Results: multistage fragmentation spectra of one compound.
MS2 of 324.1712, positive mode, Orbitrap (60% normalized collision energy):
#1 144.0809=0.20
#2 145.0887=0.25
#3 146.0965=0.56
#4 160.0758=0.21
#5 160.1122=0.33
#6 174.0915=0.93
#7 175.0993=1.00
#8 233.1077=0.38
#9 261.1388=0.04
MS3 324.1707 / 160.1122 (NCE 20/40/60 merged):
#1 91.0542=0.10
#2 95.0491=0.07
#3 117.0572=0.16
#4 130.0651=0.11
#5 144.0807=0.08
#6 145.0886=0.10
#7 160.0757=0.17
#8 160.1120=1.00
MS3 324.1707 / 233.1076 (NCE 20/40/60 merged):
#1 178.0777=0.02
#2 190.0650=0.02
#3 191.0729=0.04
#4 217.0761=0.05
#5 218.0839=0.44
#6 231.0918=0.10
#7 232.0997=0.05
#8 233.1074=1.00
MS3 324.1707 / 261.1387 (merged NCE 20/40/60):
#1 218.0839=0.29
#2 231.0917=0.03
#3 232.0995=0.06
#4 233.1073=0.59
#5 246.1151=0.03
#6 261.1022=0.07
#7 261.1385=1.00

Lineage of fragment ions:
C19H22N3O2+, minus C8H8N2O2 gives C11H14N+
C19H22N3O2+, minus C3H9NO2 gives C16H13N2+
C19H22N3O2+, minus CH5NO2 gives C18H17N2+
PRECURSOR_TYPE:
[M+H]+
Suggest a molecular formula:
C19H21N3O2
Annotation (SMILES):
Cc1ccc(NC2CCCN(c3ccccc3)C2=O)cc1C(N)=O
